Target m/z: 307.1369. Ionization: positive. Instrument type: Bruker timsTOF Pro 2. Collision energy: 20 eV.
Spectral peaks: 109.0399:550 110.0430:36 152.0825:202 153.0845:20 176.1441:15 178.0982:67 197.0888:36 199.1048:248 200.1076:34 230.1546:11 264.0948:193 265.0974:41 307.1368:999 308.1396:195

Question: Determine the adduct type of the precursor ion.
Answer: [M+H]+
Question: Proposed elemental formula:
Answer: C15H16F2N4O
Question: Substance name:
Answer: 1-(2,5-difluorophenyl)-4-(3-methyl-1H-pyrazole-5-carbonyl)piperazine
Question: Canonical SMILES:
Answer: c1(F)ccc(F)c(N2CCN(C(=O)c3cc(C)n[nH]3)CC2)c1
